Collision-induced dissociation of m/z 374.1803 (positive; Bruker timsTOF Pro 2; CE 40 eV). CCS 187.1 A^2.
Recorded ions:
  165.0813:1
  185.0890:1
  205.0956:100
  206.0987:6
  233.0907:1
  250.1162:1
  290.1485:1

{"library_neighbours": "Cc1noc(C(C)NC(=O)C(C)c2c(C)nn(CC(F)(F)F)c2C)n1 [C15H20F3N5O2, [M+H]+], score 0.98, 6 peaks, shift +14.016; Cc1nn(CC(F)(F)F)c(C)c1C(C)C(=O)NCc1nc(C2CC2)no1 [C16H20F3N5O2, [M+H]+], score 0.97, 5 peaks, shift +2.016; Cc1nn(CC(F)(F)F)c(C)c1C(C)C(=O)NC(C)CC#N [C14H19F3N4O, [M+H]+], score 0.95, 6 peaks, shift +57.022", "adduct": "[M+H]+", "candidate_formulas": "C16H22F3N5O2 (+1.2 ppm), C18H29ClFN3S (-6.6 ppm), C15H32FNO4S2 (-7.1 ppm); 65 CHNOPSFCl formulas within 10 ppm", "formula": "C16H22F3N5O2", "precursor_ion": "C16H23F3N5O2+", "smiles": "Cc1nc(C(C)(C)NC(=O)C(C)c2c(C)nn(CC(F)(F)F)c2C)no1"}
